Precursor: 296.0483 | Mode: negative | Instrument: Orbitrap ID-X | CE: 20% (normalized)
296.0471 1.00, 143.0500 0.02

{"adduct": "[M-H]-", "formula": "C17H12ClNO2", "smiles": "O=C(Nc1ccc(Cl)cc1)c1cc2ccccc2cc1O"}
